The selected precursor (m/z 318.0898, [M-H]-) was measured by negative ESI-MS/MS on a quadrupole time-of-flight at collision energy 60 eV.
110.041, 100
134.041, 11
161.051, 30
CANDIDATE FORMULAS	C15H14FN3O4 (+0.8 ppm), C9H18N7O2PS (-3.0 ppm), C10H23ClFN3OS2 (+4.9 ppm), C13H11F2N7O (-7.0 ppm); 62 CHNOPSFCl formulas within 10 ppm
FORMULA	C15H14FN3O4
FRAGMENTS	161.051 C9H6FN2-
SMILES	O=C(O)C1COCCN1C(=O)c1ccn(-c2ccc(F)cc2)n1
NAME	4-[1-(4-fluorophenyl)-1H-pyrazole-3-carbonyl]morpholine-3-carboxylic acid
